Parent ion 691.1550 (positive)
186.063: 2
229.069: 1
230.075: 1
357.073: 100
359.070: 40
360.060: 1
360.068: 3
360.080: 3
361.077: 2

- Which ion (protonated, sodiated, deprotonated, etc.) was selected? [2M+Na]+
- Suggest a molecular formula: C15H15ClN4O3
- Can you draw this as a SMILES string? c1cnc(C(=O)NCC(C)Oc2ccc(Cl)cc2)c(C(N)=O)n1
- Instrument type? Bruker timsTOF Pro 2
- Collision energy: stepped 20/40/60 eV
- Collision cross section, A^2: 245.6
